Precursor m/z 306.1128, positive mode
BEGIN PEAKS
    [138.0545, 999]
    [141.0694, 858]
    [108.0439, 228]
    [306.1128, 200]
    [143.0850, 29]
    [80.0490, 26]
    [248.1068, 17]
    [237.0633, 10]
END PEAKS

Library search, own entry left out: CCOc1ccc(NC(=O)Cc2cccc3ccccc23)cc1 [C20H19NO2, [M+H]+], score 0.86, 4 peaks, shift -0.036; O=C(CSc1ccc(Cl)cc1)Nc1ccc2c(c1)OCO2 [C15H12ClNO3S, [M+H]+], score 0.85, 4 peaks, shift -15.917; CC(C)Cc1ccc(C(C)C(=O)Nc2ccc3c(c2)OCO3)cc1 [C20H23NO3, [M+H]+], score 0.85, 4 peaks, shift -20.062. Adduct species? [M+H]+. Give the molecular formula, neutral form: C19H15NO3. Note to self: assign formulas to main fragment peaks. 141.0694 C11H9+, 138.0545 C7H8NO2+, 108.0439 C6H6NO+. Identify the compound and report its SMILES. O=C(Cc1ccc2ccccc2c1)Nc1ccc2c(c1)OCO2. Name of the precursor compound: N-(1,3-benzodioxol-5-yl)-2-(2-naphthyl)acetamide. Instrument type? Orbitrap ID-X. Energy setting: 30% (normalized).
